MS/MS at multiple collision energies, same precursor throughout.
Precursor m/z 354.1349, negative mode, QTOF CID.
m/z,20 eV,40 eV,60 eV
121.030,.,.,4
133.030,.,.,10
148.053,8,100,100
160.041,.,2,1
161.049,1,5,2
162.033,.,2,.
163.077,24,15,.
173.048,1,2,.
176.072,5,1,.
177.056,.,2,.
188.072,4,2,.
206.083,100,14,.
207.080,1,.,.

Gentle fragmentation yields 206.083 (C11H12NO3-) as the main ion, while stronger fragmentation makes 148.053 (C9H8O2-) the main ion.
Determine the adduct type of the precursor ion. [M-H]-
What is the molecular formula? C20H21NO5
Structure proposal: COc1ccc2c(c1)CC(C(=O)NCC(C(=O)O)c1ccccc1)CO2
